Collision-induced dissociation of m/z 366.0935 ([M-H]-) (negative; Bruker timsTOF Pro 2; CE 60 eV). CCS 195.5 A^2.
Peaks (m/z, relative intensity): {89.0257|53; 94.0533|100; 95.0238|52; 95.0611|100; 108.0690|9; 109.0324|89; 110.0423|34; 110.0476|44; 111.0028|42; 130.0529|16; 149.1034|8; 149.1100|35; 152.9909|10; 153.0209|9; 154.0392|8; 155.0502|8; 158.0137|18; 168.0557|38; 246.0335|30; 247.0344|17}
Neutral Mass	367.1002
Formula	C16H18FN3O4S
Rdbe	9
Groups	carboxylic acid; aniline nitrogen; sulfonamide; benzene ring; imidazole; aryl fluoride
Smiles	n1c(S(=O)(=O)Nc2ccc(C(=O)O)cc2F)cn(CC2CC2)c1CC
